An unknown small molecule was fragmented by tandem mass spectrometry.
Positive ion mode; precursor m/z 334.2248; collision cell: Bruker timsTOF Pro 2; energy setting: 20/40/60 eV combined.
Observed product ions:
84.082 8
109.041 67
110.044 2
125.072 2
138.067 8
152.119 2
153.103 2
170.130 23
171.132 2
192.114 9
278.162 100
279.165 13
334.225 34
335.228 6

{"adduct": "[M+H]+", "neutral_losses": "C4H8 (butene) to 278.162", "formula": "C17H27N5O2", "rdbe": "7", "smiles": "Cc1cc(C(=O)N2CCC(N3CCNC3=O)CC2)nn1C(C)(C)C"}
